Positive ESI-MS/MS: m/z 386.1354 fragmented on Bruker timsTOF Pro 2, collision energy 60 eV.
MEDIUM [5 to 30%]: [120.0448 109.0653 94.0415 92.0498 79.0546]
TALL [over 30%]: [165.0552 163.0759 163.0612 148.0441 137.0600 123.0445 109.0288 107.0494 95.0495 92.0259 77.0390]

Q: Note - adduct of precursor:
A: [M+H]+
Q: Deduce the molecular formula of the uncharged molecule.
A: C19H19N3O6
Q: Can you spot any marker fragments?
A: 77.0390 = phenyl
Q: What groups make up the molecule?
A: amide; methoxy; benzene ring
Q: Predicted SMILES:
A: COc1ccc(OCC(=O)Nc2nonc2-c2ccc(OC)c(OC)c2)cc1
Q: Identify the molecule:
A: N-[4-(3,4-dimethoxyphenyl)-1,2,5-oxadiazol-3-yl]-2-(4-methoxyphenoxy)acetamide
